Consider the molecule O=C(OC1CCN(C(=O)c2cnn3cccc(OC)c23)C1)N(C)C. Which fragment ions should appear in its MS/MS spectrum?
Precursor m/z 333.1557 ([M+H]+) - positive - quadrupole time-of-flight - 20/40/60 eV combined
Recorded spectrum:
- 175.051/100 C9H7N2O2+
- 160.027/22 C8H4N2O2+
- 132.033/6 C7H4N2O+
- 104.038/4 C6H4N2+
